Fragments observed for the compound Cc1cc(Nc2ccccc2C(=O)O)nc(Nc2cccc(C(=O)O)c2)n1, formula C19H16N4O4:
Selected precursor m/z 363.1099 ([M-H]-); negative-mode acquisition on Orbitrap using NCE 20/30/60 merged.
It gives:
- above 30% of base peak: 117.045	199.098	275.129 [C17H15N4-]	319.119 [C18H15N4O2-]	363.109 [C19H15N4O4-]
- 5-30%: 345.098 [C19H13N4O3-]
- below 5%: 81.045	106.040 [C5H4N3-]
